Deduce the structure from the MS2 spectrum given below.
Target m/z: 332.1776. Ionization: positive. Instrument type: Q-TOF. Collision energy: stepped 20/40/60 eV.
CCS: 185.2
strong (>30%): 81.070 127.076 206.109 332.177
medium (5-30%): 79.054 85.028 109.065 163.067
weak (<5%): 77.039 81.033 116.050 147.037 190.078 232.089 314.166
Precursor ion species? [M+H]+. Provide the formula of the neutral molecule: C18H22FN3O2. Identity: 3-fluoro-4-{4-[3-(oxolan-2-yl)propanoyl]piperazin-1-yl}benzonitrile. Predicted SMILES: N#Cc1ccc(N2CCN(C(=O)CCC3CCCO3)CC2)c(F)c1.
